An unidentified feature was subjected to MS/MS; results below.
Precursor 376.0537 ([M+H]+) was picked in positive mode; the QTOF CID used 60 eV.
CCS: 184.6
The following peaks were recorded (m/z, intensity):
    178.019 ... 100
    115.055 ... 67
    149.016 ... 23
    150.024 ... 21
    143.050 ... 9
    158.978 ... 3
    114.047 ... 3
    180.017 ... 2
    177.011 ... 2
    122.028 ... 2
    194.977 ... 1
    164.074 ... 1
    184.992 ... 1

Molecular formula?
C16H19Cl2NO3S
SMILES:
c1(C2CC2C(=O)N2CCC(C)S(=O)(=O)CC2)ccc(Cl)c(Cl)c1
